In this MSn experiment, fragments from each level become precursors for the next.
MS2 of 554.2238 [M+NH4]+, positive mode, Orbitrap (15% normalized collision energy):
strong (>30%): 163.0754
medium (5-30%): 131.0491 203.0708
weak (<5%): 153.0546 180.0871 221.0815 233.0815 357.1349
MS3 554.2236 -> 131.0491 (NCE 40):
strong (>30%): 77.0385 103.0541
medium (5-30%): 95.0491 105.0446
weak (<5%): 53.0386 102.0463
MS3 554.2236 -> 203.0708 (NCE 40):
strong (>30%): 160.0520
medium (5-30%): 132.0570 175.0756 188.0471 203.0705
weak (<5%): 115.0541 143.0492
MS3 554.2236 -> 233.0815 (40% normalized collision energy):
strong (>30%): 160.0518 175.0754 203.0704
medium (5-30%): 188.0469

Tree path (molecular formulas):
C26H36NO12+ -(C17H29NO11)-> C9H7O+
C26H36NO12+ -(C14H25NO9)-> C12H11O3+
C26H36NO12+ -(C13H23NO8)-> C13H13O4+
Molecular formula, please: C26H32O12. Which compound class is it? Lignans, neolignans and related compounds / Lignan glycosides. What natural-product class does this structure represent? Shikimates and Phenylpropanoids > Lignans > Furofuranoid lignans. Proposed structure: COc1cc(C2OCC3C(c4ccc(OC5OC(CO)C(O)C(O)C5O)c(OC)c4)OCC23O)ccc1O. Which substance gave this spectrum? 8-Hydroxypinoresinol 4'-glucoside.
